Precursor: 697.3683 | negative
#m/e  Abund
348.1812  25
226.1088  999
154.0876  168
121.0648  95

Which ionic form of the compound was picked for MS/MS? [2M-H]-
Exact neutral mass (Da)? 349.1889
Neutral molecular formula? C19H27NO5
Report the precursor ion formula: C38H53N2O10-
Molecular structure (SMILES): Cc1cccc(OCCC(=O)N(CCC(=O)O)C2CCOCC2)c1C
Instrument: Bruker timsTOF Pro 2
CE: 40 eV
Collision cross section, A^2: 276.6
